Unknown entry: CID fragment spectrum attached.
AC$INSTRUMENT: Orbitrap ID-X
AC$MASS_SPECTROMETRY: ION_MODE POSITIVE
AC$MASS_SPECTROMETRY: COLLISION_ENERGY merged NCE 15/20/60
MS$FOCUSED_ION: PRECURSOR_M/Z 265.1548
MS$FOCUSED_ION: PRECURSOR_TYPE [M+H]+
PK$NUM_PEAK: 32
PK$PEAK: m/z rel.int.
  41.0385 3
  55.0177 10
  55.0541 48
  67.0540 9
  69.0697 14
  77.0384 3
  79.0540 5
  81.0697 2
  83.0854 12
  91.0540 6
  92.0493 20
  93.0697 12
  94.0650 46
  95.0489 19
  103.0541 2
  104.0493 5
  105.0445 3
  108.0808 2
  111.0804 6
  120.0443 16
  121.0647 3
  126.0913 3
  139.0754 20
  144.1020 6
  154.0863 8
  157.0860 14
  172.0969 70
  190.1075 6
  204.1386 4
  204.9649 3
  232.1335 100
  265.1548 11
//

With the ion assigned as [M+H]+, the free molecule has mass 265.1548 - 1.0073 = 264.1475.
Candidate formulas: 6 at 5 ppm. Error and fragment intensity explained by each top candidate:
C14H20N2O3 +0.5 ppm, 98%
C12H22F2N2S +1.3 ppm, 49%
C7H20N8OS -2.1 ppm, 61%
C8H21N6O2P +4.4 ppm, 47%
Fragment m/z 144.1020 (C7H14NO2+) is derivable from C14H20N2O3 only; C7H20N8OS lacks the atoms for it.
Fragment-based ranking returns C14H20N2O3; error = +0.5 ppm, RDBE = 6.
Fragment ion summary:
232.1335 C14H18NO2+, loss of H3NO
172.0969 C8H14NO3+, loss of C6H7N
139.0754 C8H11O2+, loss of C6H10N2O
94.0650 C6H8N+, loss of C8H13NO3
55.0541 C4H7+, loss of C10H14N2O3
Parts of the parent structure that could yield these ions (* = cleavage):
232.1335 *C(=O)CCCCCCC(=O)Nc1ccccc1
172.0969 *C(=O)CCCCCCC(=O)NO
139.0754 *C(=O)CCCCCCC(*)=O
94.0650 *Nc1ccccc1
The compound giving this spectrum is Vorinostat, C14H20N2O3, SMILES O=C(CCCCCCC(=O)Nc1ccccc1)NO.
What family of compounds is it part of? Benzenoids > Benzene and substituted derivatives
Organisms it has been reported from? Humicola fuscoatra
